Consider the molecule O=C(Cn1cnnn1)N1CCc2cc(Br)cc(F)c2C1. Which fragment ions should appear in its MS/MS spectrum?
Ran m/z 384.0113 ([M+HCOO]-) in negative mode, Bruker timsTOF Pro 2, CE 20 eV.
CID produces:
s (above 30% of base peak): 338.005 289.993 | m (5-30%): 235.971 282.990 309.998 262.984 227.982 | w (below 5%): 78.918 227.986 294.984
CCS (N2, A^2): 177.3
